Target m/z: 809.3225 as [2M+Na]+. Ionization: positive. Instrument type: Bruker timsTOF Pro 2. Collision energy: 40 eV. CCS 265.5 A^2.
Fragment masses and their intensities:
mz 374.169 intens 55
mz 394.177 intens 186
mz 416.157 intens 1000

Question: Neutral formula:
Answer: C20H22F3N3O2
Question: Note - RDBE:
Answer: 10
